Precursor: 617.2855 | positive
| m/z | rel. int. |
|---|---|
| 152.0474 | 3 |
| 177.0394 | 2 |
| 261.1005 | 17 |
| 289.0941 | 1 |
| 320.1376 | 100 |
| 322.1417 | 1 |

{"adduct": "[2M+Na]+", "formula": "C17H19N3O2", "fragments": "320.1376 C17H19N3NaO2+; 261.1005 C15H14N2NaO+", "smiles": "n1ccc2ccccc2c1C(=O)NC1(C(=O)NC)CCCC1", "instrument": "Bruker timsTOF Pro 2", "collision_energy": "60 eV", "ccs": "246.0"}
